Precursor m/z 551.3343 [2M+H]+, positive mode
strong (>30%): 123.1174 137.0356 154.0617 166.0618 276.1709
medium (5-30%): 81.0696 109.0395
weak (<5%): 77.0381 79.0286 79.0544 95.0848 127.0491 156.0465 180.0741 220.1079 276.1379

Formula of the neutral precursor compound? C15H21N3O2
Structure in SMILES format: COc1cncc(C(=O)N2CC3(CCC3)C2C(C)C)n1
MS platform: Bruker timsTOF Pro 2
Energy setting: 40 eV
CCS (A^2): 235.6
